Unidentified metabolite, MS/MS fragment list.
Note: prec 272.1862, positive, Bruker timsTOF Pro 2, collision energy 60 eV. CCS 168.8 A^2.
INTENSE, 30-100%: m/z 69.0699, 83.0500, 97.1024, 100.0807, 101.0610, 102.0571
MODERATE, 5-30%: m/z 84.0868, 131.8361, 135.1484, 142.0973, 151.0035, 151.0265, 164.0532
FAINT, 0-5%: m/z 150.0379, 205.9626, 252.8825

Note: [M+H]+ assumed; M = 272.1862 - 1.0073 = 271.1789 Da.
Only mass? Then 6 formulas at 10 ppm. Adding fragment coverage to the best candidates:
C14H25NO4 +2.1 ppm, 71%
C15H21N5 -2.8 ppm, 48%
C12H22FN5O -7.1 ppm, 61%
C14H26ClN3 -9.6 ppm, 48%
Formula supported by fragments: C14H25NO4, +2.1 ppm, RDBE 3.
Product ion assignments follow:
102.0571 C4H8NO2+, loss of C10H18O2
101.0610 C5H9O2+, loss of C9H17NO2
97.1024 C7H13+, loss of C7H13NO4
83.0500 C5H7O+, loss of C9H19NO3
69.0699 C5H9+, loss of C9H17NO4
Fragment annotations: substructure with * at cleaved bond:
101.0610 *C(C)C(C)C(=O)O
97.1024 *C1CCC(C)CC1
83.0500 *C(=O)C(C)C(*)C
Best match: CC1CCC(OCC(=O)NC(C)C(C)C(=O)O)CC1 [C14H25NO4]
